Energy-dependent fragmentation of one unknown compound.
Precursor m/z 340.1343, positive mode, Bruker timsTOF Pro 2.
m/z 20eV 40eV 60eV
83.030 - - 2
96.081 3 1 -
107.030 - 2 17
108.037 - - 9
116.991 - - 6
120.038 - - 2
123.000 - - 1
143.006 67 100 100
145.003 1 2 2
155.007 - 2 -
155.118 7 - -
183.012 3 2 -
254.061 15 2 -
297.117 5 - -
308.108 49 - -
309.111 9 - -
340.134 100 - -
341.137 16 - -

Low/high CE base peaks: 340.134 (C15H20ClFN5O+) / 143.006 (C7H5ClF+).
{"adduct": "[M+H]+", "fragments": "308.108 C14H16ClFN5+, 254.061 C10H10ClFN5+, 143.006 C7H5ClF+, 107.030 C7H4F+", "formula": "C15H19ClFN5O", "smiles": "COCC1CCCN(c2nnnn2Cc2ccc(F)c(Cl)c2)C1"}
